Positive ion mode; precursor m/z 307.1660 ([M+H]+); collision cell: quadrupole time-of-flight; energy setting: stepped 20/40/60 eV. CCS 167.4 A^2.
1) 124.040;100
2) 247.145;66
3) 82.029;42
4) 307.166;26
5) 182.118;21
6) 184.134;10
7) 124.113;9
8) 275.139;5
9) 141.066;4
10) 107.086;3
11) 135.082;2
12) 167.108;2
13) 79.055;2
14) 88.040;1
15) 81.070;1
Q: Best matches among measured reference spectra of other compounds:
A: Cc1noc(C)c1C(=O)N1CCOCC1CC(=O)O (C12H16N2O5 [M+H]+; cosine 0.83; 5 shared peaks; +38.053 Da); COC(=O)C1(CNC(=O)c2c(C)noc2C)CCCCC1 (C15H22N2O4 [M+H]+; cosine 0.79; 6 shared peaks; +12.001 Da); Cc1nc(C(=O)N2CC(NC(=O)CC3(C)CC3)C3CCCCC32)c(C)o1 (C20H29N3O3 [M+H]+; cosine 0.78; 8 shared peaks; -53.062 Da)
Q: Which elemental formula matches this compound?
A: C16H22N2O4
Q: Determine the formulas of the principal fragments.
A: 247.145 C14H19N2O2+; 124.040 C6H6NO2+; 82.029 C4H4NO+
Q: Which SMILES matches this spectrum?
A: COC(=O)C1CC2CCCCC2N1C(=O)c1c(C)noc1C
Q: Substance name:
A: methyl 1-(3,5-dimethyl-1,2-oxazole-4-carbonyl)-octahydro-1H-indole-2-carboxylate
